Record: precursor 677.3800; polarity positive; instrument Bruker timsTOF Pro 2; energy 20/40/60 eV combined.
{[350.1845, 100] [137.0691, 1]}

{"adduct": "[2M+Na]+", "neutral_mass": "327.1947", "formula": "C19H25N3O2", "groups": "lactam; urea; benzene ring", "smiles": "C1(CNC(=O)N2CCNC(=O)CC2)CC12CCCc1ccccc12"}
